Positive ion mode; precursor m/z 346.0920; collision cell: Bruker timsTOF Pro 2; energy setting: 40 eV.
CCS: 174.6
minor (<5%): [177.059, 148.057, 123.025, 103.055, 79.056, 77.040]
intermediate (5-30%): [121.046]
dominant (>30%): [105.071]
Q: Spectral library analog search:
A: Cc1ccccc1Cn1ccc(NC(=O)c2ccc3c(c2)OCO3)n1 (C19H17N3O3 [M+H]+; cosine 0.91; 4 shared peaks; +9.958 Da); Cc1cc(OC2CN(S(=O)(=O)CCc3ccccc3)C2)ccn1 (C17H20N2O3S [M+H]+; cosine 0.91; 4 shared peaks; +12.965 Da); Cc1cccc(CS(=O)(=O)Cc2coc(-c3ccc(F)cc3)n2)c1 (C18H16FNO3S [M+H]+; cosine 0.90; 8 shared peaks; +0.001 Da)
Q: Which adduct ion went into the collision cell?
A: [M+H]+
Q: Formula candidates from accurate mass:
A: C18H14ClF2N3 (+0.8 ppm), C14H15F3N3O2P (-2.0 ppm), C8H12ClF4N9 (+2.0 ppm), C18H16FNO3S (+3.6 ppm); 84 CHNOPSFCl formulas within 10 ppm
Q: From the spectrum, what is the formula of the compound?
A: C18H16FNO3S
Q: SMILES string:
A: Cc1ccc(CS(=O)(=O)Cc2coc(-c3ccc(F)cc3)n2)cc1
